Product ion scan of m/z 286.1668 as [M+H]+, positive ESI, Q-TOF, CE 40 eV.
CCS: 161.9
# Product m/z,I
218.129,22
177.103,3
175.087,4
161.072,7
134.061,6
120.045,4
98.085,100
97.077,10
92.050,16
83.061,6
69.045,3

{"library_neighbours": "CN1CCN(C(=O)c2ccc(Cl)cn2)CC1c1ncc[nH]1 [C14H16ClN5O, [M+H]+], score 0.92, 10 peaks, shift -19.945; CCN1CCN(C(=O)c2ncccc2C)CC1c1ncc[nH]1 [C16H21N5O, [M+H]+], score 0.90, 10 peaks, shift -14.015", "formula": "C15H19N5O", "groups": "amide; tertiary amine; pyridine; piperazine; imidazole", "smiles": "Cc1cccnc1C(=O)N1CCN(C)C(c2ncc[nH]2)C1"}
